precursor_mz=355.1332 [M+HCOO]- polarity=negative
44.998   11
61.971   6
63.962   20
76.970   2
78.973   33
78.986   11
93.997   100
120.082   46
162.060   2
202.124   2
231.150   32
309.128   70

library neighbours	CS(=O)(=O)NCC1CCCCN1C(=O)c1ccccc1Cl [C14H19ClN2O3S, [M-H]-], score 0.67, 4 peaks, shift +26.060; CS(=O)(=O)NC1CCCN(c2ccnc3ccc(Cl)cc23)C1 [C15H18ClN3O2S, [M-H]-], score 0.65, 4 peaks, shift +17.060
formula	C15H22N2O3S
smiles	N(C(=O)C1CCN(S(C)(=O)=O)CC1)c1cc(C)cc(C)c1
instrument	Orbitrap ID-X, MSn scans merged into one pseudo-MS2
collision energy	stepped or merged NCE 15/20/40/60
